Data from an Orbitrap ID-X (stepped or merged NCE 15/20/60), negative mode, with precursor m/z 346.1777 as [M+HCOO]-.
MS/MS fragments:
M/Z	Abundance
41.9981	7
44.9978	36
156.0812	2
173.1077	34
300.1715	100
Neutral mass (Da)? 301.1790. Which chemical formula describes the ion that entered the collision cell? C18H24N3O4-. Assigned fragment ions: 300.1715 C17H22N3O2-; 173.1077 C11H13N2-; 41.9981 CNO-. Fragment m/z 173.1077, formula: C11H13N2-. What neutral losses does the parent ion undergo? CH2O2 (formic acid from the adduct) to 300.1715. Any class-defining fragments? 41.9981 = cyanate. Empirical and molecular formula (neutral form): C17H23N3O2. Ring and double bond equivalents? 8. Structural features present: urea, benzene ring, indole. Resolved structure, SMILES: Cc1cccc2[nH]cc(CCNC(=O)NC3CCOCC3)c12.
